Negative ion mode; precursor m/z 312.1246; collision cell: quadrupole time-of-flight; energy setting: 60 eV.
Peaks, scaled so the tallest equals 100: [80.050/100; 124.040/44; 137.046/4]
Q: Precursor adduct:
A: [M-H]-
Q: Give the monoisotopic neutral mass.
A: 313.1314
Q: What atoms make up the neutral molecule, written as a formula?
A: C18H19NO4
Q: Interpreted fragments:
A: 124.040 C6H6NO2-, 80.050 C5H6N-
Q: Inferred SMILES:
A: Cc1cc(C(=O)O)oc1C(=O)NCC(c1ccccc1)C1CC1
Q: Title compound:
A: 5-[(2-cyclopropyl-2-phenylethyl)carbamoyl]-4-methylfuran-2-carboxylic acid
